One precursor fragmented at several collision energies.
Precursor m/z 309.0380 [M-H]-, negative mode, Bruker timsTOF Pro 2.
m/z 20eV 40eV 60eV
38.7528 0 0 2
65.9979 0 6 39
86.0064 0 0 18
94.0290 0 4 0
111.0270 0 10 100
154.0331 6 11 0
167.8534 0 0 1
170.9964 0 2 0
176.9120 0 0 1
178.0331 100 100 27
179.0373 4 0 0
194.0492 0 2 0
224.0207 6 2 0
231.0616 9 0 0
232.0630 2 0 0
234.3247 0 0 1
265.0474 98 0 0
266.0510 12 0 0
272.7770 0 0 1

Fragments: 265.0474 C12H13N2OS2-; 154.0331 C7H8NOS-; 111.0270 C6H7S-; 86.0064 C3H4NS-
Formula: C13H14N2O3S2
Smiles: CCc1ccc(C(=O)NCCc2nc(C(=O)O)cs2)s1
Name: 2-{2-[(5-ethylthiophen-2-yl)formamido]ethyl}-1,3-thiazole-4-carboxylic acid
